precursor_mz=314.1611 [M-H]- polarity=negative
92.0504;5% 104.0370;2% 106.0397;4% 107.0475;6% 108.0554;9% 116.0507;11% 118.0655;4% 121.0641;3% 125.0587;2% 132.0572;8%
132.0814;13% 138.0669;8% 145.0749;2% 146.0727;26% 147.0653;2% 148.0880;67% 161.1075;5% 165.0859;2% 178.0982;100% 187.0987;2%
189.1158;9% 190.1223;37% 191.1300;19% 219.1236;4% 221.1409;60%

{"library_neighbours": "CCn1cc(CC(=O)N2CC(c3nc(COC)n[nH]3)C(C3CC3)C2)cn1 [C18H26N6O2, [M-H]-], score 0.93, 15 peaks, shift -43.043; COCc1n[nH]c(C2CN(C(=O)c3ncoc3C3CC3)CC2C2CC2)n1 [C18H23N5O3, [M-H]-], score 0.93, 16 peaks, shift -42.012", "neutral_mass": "315.1695", "candidate_formulas": "C13H27F2NO3S (+1.3 ppm), C16H29NOS2 (-2.2 ppm), C16H21N5O2 (-3.6 ppm), C11H21N7O4 (+9.1 ppm); 24 CHNOPSFCl formulas within 10 ppm", "formula": "C16H21N5O2", "fragments": "221.1409 C11H17N4O-, 191.1300 C10H15N4-, 178.0982 C9H12N3O-, 148.0880 C8H10N3-, 146.0727 C8H8N3-, 132.0572 C7H6N3-, 116.0507 C8H6N-, 108.0554 C5H6N3-", "smiles": "COCc1n[nH]c(C2CN(C(=O)c3ccc[nH]3)CC2C2CC2)n1", "instrument": "Bruker timsTOF Pro 2", "collision_energy": "60 eV", "ccs": "187.0"}
